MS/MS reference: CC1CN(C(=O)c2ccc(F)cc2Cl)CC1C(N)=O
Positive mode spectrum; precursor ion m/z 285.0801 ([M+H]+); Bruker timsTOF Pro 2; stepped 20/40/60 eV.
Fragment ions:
108.985:9 128.991:31[C6H3ClF+] 156.987:100[C7H3ClFO+] 268.054:9[C13H12ClFNO2+] 285.080:11[C13H15ClFN2O2+]
